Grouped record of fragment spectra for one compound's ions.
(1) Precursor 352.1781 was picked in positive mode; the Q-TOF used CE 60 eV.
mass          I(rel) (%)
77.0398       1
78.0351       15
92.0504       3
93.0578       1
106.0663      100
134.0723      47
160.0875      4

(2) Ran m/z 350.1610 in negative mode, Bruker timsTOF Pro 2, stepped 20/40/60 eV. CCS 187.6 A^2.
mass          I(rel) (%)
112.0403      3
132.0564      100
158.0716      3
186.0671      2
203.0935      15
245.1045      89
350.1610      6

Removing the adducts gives 351.1708 from 352.1781 as [M+H]+; 351.1683 from 350.1610 as [M-H]-.
Question: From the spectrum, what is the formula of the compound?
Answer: C19H21N5O2
Question: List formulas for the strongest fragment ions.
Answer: from the [M-H]- precursor, 245.1045 C12H13N4O2-; 203.0935 C10H11N4O-; 132.0564 C7H6N3-
Question: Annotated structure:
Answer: CC(=O)NC(C)C(=O)Nc1nc2ccccc2n1CCc1ccccn1
